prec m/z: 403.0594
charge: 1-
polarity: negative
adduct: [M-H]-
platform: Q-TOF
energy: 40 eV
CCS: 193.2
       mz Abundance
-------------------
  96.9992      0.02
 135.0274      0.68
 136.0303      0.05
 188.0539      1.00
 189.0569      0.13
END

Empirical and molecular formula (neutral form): C19H17FN2O3S2. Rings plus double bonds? 12. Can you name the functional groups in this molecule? amide; sulfone; benzene ring; thiazole; aryl fluoride. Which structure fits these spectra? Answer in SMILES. O=C(CS(=O)(=O)Cc1csc(-c2ccccc2)n1)NCc1ccccc1F.
